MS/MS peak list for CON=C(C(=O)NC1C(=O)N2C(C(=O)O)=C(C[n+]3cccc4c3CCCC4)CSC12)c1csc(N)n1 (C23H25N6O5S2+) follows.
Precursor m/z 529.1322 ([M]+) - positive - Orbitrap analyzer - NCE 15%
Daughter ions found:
{112.0213; 23 <C5H6NS+> / 134.0964; 1000 <C9H12N+> / 167.0276; 49 <C7H7N2OS+> / 241.0400; 35 / 277.0463; 22 / 324.0594; 64 / 396.0452; 28}
